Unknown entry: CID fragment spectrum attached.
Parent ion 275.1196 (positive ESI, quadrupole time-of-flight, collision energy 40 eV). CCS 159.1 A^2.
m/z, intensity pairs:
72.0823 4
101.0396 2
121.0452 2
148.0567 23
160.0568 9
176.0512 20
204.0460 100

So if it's [M+H]+, the molecule itself is 275.1196 - 1.0073 = 274.1123 Da.
Elemental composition C15H15FN2O2 (+2.1 ppm, RDBE 9), picked from 24 formulas within 10 ppm.
Breaking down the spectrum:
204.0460 C11H7FNO2+, loss of pyrrolidine (C4H9N)
176.0512 C10H7FNO+, loss of C5H9NO
160.0568 C10H7FN+, loss of C5H9NO2
148.0567 C9H7FN+, loss of C6H9NO2
72.0823 C4H10N+, loss of C11H6FNO2
Here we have 6-fluoro-8-methyl-3-(pyrrolidine-1-carbonyl)-1,4-dihydroquinolin-4-one, C15H15FN2O2, whose SMILES is Cc1cc(F)cc2c(=O)c(C(=O)N3CCCC3)c[nH]c12.
